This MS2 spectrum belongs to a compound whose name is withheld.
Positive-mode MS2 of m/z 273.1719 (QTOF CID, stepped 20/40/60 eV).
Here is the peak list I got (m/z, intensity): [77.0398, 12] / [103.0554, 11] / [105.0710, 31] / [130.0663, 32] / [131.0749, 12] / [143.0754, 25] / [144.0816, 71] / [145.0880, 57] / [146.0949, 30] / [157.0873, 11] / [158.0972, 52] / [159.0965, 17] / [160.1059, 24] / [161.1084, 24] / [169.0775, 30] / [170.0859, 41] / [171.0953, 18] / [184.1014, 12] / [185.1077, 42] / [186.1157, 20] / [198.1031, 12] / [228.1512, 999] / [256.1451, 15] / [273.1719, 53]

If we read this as [M+H]+, the neutral should be 273.1719 - 1.0073 = 272.1646 Da.
Within 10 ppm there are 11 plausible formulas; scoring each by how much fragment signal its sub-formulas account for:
C12H21FN4O2 -0.8 ppm, 79%
C13H25N2O2P -2.7 ppm, 72%
C15H20N4O +3.4 ppm, 94%
C9H22F2N4O3 -5.0 ppm, 70%
The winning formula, C15H20N4O, shows a +3.4 ppm deviation and RDBE 8.
Working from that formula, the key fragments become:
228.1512 C14H18N3+, loss of formamide (or NH3 + CO) (CH3NO)
185.1077 C12H13N2+, loss of C3H8N2O
170.0859 C11H10N2+, loss of C4H11N2O
105.0710 C8H9+, loss of C7H12N4O
Substructures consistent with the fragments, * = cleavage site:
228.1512 *C(C)Nc1cc(C)n(-c2cc(C)cc(C)c2)n1
185.1077 *c1cc(C)n(-c2cc(C)cc(C)c2)n1
105.0710 *c1cc(C)cc(C)c1
All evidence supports C15H20N4O with the connectivity Cc1cc(C)cc(-n2nc(NC(C)C(N)=O)cc2C)c1.
